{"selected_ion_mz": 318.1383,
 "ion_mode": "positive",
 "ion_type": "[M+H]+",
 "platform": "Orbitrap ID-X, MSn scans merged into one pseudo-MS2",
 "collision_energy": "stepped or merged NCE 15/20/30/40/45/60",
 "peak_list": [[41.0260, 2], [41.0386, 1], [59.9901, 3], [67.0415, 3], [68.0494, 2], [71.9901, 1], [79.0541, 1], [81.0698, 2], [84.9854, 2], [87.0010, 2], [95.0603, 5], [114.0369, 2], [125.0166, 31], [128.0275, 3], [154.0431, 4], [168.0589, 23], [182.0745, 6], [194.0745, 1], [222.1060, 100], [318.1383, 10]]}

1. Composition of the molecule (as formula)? C15H19N5OS
2. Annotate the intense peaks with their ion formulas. 222.1060 C11H16N3S+; 168.0589 C7H10N3S+; 125.0166 C5H5N2S+
3. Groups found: piperidine, pyrimidine
4. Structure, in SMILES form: c1cnc(OCC2CCCN(c3nnc(C4CC4)s3)C2)nc1
